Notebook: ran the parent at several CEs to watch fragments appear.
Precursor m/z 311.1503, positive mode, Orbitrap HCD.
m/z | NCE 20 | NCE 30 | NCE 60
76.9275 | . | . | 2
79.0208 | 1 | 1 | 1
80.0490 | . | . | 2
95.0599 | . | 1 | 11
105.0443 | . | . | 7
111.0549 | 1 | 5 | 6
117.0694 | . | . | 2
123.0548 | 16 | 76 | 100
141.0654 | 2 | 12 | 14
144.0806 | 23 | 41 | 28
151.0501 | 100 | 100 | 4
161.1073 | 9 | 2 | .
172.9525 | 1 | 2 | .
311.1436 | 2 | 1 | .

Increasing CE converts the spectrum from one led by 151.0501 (C7H7N2O2+) to one led by 123.0548 (C6H7N2O+).
Q: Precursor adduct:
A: [M+H]+
Q: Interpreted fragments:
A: 151.0501 C7H7N2O2+, 144.0806 C10H10N+, 123.0548 C6H7N2O+, 95.0599 C5H7N2+
Q: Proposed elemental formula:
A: C17H18N4O2
Q: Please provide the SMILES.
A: c1cc(=O)n(CC(=O)NCCc2c[nH]c3ccccc23)nc1C
